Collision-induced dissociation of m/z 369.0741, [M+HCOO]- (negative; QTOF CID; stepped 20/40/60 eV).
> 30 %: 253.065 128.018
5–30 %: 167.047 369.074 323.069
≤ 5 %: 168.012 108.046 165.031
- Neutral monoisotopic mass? 324.0755
- Possible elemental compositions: C12H15F3N2O3S (+1.1 ppm), C14H16ClF3O3 (+5.8 ppm), C17H13ClN4O (-5.8 ppm); 86 CHNOPSFCl formulas within 10 ppm
- what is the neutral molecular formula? C12H15F3N2O3S
- Molecular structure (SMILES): Cc1sc(=O)n(CC(=O)N2CCC(O)(C(F)(F)F)C2)c1C
- Common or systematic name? 3-{2-[3-hydroxy-3-(trifluoromethyl)pyrrolidin-1-yl]-2-oxoethyl}-4,5-dimethyl-2,3-dihydro-1,3-thiazol-2-one
